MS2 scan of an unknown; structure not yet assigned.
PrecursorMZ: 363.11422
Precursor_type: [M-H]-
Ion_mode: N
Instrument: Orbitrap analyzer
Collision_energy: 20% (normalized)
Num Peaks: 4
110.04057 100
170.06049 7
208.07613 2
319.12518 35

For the [M-H]- case the neutral comes to 363.11422 + 1.0073 = 364.1215 Da.
Elemental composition C21H17FN2O3 (-2.3 ppm, RDBE 14), picked from 58 formulas within 5 ppm.
Candidate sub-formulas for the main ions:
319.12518 C20H16FN2O-, loss of carbon dioxide (CO2)
170.06049 C11H8NO-, loss of C10H8FNO2
110.04057 C6H5FN-, loss of C15H11NO3
Substructure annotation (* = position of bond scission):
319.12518 *C(CNC(=O)c1cccc2ccccc12)CN(*)c1ccc(F)cc1
170.06049 *NC(=O)c1cccc2ccccc12
110.04057 *N(*)c1ccc(F)cc1
Our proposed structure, O=C(NCC1CN(c2ccc(F)cc2)C(=O)O1)c1cccc2ccccc12, matches the formula C21H17FN2O3.
